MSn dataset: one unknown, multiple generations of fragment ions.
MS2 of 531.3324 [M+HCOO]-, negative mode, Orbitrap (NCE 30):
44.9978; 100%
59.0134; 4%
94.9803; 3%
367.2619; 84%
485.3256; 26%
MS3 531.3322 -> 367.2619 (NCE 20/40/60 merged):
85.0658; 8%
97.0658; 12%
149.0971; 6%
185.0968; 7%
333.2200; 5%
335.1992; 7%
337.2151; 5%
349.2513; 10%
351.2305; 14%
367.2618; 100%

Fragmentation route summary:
C31H47O7- -(C6H12O5)-> C25H35O2-
Question: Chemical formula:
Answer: C30H46O5
Question: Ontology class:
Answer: Lipids and lipid-like molecules > Prenol lipids > Triterpenoids
Question: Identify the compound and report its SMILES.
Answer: CC(CC(O)C(O)C(C)(C)O)C1=C2C=CC3C4(C)CCC(=O)C(C)(C)C4CCC3(C)C2(C)CC1=O
Question: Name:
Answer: 11-Anhydro-16-oxoalisol A
